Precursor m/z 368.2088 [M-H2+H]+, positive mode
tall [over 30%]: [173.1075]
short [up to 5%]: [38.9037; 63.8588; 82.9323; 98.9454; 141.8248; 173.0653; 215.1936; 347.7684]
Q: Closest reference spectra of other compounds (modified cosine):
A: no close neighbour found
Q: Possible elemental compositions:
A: C15H30F3N5S (-0.6 ppm), C20H27N5O2 (+1.9 ppm), C20H35NOS2 (+3.2 ppm), C17H31ClF3N3 (+3.6 ppm), C14H32ClN5O4 (+7.8 ppm); 34 CHNOPSFCl formulas within 10 ppm
Q: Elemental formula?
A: C20H27N5O2
Q: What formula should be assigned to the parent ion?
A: C20H26N5O2+
Q: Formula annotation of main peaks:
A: 173.1075 C11H13N2+
Q: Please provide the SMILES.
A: COC(=O)C1CCc2nnc(CCN3CCN(c4ccccc4)CC3)n2C1
Q: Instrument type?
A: Bruker timsTOF Pro 2
Q: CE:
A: 40 eV
Q: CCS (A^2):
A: 184.3
